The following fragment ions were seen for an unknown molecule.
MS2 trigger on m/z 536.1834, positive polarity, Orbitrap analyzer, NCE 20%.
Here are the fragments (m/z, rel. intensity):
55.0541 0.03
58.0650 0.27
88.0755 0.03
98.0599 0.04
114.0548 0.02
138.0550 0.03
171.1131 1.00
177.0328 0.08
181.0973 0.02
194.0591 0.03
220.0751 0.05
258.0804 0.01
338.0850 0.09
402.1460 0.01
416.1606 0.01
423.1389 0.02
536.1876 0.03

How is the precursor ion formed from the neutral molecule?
[M+H]+
Neutral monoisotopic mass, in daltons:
535.1764
Precursor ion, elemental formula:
C23H30F4N3O5S+
Major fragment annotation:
171.1131 C8H15N2O2+, 138.0550 C7H8NO2+, 98.0599 C5H8NO+, 88.0755 C4H10NO+, 58.0650 C3H8N+
Can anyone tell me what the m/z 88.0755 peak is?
C4H10NO+
Interpret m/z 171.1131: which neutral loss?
C15H15F4NO3S
Which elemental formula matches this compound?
C23H29F4N3O5S
IHD?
9
Which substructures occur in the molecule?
amide, sulfone, ketone, secondary amine, benzene ring, trifluoromethyl, aryl fluoride
Deduced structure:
C(NC(CS(=O)(=O)CC1CC1)C(=O)NC(CC)C(=O)C(=O)NC1CC1)(c1ccc(F)cc1)C(F)(F)F
